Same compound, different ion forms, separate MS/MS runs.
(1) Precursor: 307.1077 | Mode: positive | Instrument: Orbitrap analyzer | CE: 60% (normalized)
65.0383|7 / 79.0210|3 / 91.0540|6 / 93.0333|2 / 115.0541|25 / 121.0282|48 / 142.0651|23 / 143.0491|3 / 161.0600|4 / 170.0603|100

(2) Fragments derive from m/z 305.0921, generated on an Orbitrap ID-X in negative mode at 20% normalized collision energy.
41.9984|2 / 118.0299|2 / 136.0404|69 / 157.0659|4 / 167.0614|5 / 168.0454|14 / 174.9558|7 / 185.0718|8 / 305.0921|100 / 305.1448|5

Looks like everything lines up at 306.1004 from 307.1077 as [M+H]+, 306.0994 from 305.0921 as [M-H]- neutral.
formula	C18H14N2O3
fragments	from the [M+H]+ precursor, 170.0603 C11H8NO+, 142.0651 C10H8N+, 121.0282 C7H5O2+, 115.0541 C9H7+, 65.0383 C5H5+
smiles	O=C(NN=Cc1c(O)ccc2ccccc12)c1ccccc1O
name	HNASH
